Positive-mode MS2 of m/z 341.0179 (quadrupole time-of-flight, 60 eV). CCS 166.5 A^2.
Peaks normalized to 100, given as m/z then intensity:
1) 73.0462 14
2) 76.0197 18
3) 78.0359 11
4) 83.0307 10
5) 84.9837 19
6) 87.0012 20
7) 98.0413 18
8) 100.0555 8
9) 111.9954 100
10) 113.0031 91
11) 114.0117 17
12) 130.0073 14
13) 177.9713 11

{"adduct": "[M+H]+", "formula": "C11H11ClF2N2O4S", "smiles": "FC1(F)CCN(S(=O)(=O)c2cncc(Cl)c2)CC1C(=O)O"}
